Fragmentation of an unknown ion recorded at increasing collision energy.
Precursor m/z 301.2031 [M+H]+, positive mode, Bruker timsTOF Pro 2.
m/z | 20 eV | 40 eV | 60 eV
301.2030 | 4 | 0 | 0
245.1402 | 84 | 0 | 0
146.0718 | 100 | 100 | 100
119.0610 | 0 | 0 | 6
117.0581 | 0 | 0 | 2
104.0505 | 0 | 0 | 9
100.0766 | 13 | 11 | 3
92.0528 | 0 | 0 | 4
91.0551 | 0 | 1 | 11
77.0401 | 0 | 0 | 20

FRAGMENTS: 245.1402 C13H17N4O+; 146.0718 C8H8N3+; 100.0766 C5H10NO+; 91.0551 C7H7+; 77.0401 C6H5+
FORMULA: C17H24N4O
NAME: 3-(tert-butoxy)-N-[(4-phenyl-4H-1,2,4-triazol-3-yl)methyl]cyclobutan-1-amine
SMILES: CC(C)(C)OC1CC(NCc2nncn2-c2ccccc2)C1
